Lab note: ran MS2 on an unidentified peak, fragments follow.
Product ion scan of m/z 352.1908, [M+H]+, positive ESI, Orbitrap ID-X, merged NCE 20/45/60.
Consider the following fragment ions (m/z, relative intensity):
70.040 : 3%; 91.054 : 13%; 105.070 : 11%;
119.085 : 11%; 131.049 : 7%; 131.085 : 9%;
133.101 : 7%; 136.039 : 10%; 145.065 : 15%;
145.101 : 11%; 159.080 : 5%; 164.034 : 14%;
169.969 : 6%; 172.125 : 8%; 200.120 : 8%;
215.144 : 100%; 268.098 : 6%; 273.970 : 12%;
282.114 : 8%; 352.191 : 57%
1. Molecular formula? C22H25NO3
2. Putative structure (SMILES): CC1(C)CCC(C)(C)c2cc(C(=O)Nc3ccc(C(=O)O)cc3)ccc21
3. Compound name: 4-{[(5,5,8,8-Tetramethyl-5,6,7,8-tetrahydronaphthalen-2-yl)carbonyl]amino}benzoic acid
